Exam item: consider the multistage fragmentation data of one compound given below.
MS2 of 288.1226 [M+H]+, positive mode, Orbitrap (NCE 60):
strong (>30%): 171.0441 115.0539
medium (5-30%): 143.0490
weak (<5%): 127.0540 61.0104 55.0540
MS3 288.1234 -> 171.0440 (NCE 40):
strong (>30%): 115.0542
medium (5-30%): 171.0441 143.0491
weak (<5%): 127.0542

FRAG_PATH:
C16H18NO4+ -(C5H11NO2)-> C11H7O2+
- Anyone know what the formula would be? C16H17NO4
- Putative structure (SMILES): O=C(O)CCCCNC(=O)c1occc1-c1ccccc1
